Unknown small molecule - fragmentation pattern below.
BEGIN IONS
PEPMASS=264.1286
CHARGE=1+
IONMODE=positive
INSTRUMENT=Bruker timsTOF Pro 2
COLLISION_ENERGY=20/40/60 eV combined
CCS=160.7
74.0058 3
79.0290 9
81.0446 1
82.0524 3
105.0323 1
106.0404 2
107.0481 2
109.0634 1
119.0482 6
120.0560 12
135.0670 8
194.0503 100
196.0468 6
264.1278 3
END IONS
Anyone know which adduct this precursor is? [M+H]+
Mass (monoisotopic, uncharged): 263.1205
Calculated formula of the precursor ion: C12H18N5S+
Major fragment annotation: 194.0503 C7H8N5S+; 79.0290 C4H3N2+
m/z 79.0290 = C4H3N2+
How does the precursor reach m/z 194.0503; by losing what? C5H10
Predicted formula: C12H17N5S
In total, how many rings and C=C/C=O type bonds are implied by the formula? 7
What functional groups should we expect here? thioether
Best-matching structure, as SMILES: CCC(CC)Sc1nnc(-c2cnccn2)n1C
